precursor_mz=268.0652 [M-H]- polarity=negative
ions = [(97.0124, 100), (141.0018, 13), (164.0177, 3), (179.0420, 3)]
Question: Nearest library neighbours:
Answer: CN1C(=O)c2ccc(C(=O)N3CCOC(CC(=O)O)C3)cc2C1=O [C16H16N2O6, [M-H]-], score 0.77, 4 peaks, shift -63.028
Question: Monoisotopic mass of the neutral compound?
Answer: 269.0722
Question: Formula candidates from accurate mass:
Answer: C12H15NO4S (+1.1 ppm), C13H11N5S (-3.9 ppm), C7H10F3N5O3 (-4.1 ppm), C14H17Cl2N (-4.9 ppm), C9H13F2NO6 (+5.1 ppm); 23 CHNOPSFCl formulas within 10 ppm
Question: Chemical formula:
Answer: C12H15NO4S
Question: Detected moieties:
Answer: carboxylic acid; amide; morpholine; thiophene
Question: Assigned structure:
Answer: C1CN(C(=O)c2cscc2C)CC(CC(=O)O)O1
Question: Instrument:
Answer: Bruker timsTOF Pro 2
Question: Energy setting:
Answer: 40 eV
Question: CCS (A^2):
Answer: 162.3
